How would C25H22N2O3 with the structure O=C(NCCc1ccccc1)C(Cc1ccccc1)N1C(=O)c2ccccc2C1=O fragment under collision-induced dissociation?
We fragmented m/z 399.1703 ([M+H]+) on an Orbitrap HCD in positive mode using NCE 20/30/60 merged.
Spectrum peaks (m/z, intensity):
103.0541 22
105.0697 6
122.0961 4
130.0286 6
195.0804 3
204.0805 2
205.0648 8
223.0753 4
232.0755 59
250.0859 100
278.0813 3
399.1702 8
